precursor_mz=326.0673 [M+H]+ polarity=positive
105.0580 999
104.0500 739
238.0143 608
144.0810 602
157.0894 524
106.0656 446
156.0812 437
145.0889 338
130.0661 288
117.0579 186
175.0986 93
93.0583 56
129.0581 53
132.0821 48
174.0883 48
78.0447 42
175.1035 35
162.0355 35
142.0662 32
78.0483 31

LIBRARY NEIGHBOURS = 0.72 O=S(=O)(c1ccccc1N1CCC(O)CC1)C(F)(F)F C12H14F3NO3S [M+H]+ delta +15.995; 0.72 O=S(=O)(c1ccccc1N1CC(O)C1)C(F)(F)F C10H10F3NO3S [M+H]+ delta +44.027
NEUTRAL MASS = 325.0596
FORMULA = C12H14F3NO4S
FRAGMENTS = 156.0812 C11H10N+; 145.0889 C10H11N+; 144.0810 C10H10N+; 117.0579 C8H7N+; 106.0656 C7H8N+; 104.0500 C7H6N+
SMILES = O=S(=O)(c1ccccc1NCC1(CO)COC1)C(F)(F)F
INSTRUMENT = Bruker timsTOF Pro 2
COLLISION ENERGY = 40 eV
CCS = 161.0
